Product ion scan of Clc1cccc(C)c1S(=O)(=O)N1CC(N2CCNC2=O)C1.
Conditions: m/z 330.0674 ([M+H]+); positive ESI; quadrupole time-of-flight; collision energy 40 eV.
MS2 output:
>30% at m/z 99.0561	125.0158.
5-30% at m/z 87.0563	113.0717	125.0716	141.0897	188.9778.
<5% at m/z 71.0617	80.0502	89.0392	141.0106	153.0217.
Collision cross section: 167.7
